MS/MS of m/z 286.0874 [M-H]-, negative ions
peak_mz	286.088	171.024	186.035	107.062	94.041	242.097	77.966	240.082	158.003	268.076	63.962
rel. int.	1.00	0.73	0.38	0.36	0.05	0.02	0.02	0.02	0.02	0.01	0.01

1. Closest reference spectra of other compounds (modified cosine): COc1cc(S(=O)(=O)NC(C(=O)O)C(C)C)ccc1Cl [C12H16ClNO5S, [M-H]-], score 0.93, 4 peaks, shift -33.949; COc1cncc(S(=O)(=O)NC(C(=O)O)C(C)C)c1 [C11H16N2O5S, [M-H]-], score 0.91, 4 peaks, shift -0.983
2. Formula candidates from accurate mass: C11H14F5NO2 (+0.7 ppm), C11H17N3O4S (+2.4 ppm), C8H16ClF2N5O2 (-4.8 ppm), C13H18ClNO4 (+7.8 ppm); 37 CHNOPSFCl formulas within 10 ppm
3. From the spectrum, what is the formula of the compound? C11H17N3O4S
4. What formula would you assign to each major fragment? 186.035 C6H8N3O2S-, 171.024 C6H7N2O2S-, 107.062 C6H7N2-
5. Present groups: carboxylic acid, sulfonamide, imidazole
6. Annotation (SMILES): c1nc2n(c1S(=O)(=O)NC(C(=O)O)C(C)C)CCC2
7. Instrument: Bruker timsTOF Pro 2
8. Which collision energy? stepped 20/40/60 eV
9. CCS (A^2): 163.1
